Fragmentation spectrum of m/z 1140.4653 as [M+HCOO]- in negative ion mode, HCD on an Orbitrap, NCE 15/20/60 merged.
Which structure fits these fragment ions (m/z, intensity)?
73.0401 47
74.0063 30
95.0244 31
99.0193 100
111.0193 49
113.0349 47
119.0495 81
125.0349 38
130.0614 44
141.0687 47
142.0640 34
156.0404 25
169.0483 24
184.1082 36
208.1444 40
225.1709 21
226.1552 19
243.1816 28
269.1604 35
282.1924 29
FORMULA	C54H69N11O10S2
CLASS	Amino acids, peptides, and analogues
GROUPS	amide; lactam; phenol; alcohol; primary amine; benzene ring; indole
NAME	Lanreotide
SMILES	CC(C)C1NC(=O)C(CCCCN)NC(=O)C(Cc2c[nH]c3ccccc23)NC(=O)C(Cc2ccc(O)cc2)NC(=O)C(NC(=O)C(N)Cc2ccc3ccccc3c2)CSSCC(C(=O)NC(C(N)=O)C(C)O)NC1=O
